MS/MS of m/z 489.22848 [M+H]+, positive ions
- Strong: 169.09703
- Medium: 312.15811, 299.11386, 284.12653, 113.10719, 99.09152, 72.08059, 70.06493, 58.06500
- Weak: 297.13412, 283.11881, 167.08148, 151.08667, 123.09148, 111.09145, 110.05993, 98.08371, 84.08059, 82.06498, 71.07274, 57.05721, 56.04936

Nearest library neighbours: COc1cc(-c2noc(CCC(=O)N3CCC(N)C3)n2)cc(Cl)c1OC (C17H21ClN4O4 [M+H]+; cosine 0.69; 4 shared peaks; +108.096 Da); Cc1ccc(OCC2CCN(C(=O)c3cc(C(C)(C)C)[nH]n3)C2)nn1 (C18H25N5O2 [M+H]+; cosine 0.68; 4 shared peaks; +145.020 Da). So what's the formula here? C23H32N6O4S. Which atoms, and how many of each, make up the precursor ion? C23H33N6O4S+. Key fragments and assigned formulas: 99.09152 C5H11N2+, 72.08059 C4H10N+, 58.06500 C3H8N+. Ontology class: Benzene and substituted derivatives / Benzenesulfonamides. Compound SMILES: CCCc1nc(C)c2c(=O)nc(-c3cc(S(=O)(=O)N4CCN(CC)CC4)ccc3OCC)[nH]n12. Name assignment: 2-[2-ethoxy-5-(4-ethylpiperazin-1-yl)sulfonylphenyl]-5-methyl-7-propyl-1H-imidazo[5,1-f][1,2,4]triazin-4-one. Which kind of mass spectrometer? Orbitrap ID-X. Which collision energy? NCE 60%.
